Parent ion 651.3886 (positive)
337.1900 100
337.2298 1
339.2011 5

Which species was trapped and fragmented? [2M+Na]+. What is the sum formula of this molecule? C19H26N2O2. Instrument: Bruker timsTOF Pro 2. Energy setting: 20/40/60 eV combined. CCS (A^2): 263.4.
